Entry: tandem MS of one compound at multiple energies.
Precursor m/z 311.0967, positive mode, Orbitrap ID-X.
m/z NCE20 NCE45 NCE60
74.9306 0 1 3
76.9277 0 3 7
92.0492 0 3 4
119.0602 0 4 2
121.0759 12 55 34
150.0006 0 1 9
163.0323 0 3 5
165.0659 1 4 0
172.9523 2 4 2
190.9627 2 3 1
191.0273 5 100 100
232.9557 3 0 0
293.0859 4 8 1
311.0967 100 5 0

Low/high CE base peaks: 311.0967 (C16H15N4OS+) / 191.0273 (C9H7N2OS+).
Adduct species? [M+H]+. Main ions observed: 191.0273 C9H7N2OS+; 121.0759 C7H9N2+. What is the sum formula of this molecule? C16H14N4OS. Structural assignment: Cc1nc2cc(NC(=O)c3cc4c(nn3)CCC4)ccc2s1.
